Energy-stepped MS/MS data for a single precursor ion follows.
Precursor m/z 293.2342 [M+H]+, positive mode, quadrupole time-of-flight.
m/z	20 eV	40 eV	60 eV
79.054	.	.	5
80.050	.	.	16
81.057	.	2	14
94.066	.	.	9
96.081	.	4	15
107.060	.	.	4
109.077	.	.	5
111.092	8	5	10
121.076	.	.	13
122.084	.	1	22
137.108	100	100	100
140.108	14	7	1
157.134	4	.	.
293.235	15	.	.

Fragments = 140.108 C8H14NO+; 137.108 C8H13N2+; 122.084 C7H10N2+; 121.076 C7H9N2+; 111.092 C6H11N2+; 96.081 C6H10N+; 81.057 C5H7N+; 80.050 C5H6N+
Formula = C16H28N4O
Smiles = Cc1nn(C)c(C)c1C(C)NC(=O)CC1CCN(C)CC1
